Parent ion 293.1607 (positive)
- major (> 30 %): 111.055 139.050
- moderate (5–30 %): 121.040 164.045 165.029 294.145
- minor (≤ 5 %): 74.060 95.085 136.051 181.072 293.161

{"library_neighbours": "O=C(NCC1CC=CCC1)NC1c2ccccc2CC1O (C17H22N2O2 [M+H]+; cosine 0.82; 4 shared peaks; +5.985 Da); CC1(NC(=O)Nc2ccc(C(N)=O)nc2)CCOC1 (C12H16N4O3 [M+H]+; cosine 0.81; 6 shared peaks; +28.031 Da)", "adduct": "[M+H]+", "neutral_mass": "292.1535", "formula": "C14H20N4O3", "precursor_ion": "C14H21N4O3+", "fragments": "164.045 C7H6N3O2+; 121.040 C6H5N2O+; 111.055 C5H7N2O+; 95.085 C7H11+", "instrument": "Orbitrap ID-X", "collision_energy": "30% (normalized)"}
